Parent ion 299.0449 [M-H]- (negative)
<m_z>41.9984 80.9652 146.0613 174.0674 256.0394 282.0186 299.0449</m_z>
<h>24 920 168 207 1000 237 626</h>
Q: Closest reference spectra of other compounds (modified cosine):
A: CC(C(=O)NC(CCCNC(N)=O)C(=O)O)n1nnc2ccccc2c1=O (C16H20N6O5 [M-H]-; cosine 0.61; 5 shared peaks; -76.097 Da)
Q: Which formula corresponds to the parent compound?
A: C10H12N4O5S
Q: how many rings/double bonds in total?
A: 7
Q: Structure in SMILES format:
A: CN1c2cc(O)c(N=NC(N)=O)cc2CC1S(=O)(=O)O
Q: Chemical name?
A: Carbazochrome sulfonic acid
Q: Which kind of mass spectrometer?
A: Orbitrap ID-X
Q: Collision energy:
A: 20% (normalized)
